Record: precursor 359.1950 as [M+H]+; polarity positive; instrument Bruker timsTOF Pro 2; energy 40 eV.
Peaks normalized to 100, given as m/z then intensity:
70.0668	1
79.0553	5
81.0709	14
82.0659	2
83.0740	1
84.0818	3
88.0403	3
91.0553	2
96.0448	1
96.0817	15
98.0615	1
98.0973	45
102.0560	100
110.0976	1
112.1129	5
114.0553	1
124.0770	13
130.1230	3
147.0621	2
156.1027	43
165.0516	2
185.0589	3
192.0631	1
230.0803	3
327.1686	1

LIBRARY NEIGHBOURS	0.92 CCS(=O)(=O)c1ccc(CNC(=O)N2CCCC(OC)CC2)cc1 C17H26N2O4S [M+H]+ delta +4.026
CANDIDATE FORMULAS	C13H23FN8O3 (0.0 ppm), C14H27N6O3P (-1.4 ppm), C18H25F3N2O2 (+2.5 ppm), C10H27FN8O3S (-9.4 ppm); 54 CHNOPSFCl formulas within 10 ppm
FORMULA	C18H25F3N2O2
GROUPS	methoxy; urea; benzene ring; trifluoromethyl
SMILES	COC1CCCN(C(=O)NCC(Cc2ccccc2)C(F)(F)F)CC1
NAME	N-(2-benzyl-3,3,3-trifluoropropyl)-4-methoxyazepane-1-carboxamide
